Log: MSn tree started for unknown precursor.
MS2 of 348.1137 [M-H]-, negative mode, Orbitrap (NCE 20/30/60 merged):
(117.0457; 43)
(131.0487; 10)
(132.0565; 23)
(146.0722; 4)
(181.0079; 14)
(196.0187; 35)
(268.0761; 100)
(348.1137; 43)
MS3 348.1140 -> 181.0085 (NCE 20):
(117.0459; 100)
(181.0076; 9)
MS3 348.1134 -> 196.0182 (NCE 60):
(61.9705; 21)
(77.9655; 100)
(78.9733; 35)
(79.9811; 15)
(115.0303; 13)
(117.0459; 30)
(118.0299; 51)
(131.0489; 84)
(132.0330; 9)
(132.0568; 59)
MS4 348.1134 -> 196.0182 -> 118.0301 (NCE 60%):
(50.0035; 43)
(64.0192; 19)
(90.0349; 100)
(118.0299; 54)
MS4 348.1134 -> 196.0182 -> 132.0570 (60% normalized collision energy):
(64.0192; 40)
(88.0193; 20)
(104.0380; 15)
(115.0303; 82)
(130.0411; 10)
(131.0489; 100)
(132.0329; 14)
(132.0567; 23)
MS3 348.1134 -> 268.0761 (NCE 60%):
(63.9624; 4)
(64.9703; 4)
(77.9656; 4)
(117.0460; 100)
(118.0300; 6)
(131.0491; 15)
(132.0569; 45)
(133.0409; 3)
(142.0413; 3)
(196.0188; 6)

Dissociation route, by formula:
C15H18N5O3S- -(C8H13N3O)-> C7H5N2O2S-
C15H18N5O3S- -(C8H12N2O)-> C7H6N3O2S-
C15H18N5O3S- -(C4H4N2)-> C11H14N3O3S-
formula	C15H19N5O3S
smiles	CC(C)(O)CNS(=O)(=O)c1ccc(C#N)cc1NCc1ccn[nH]1
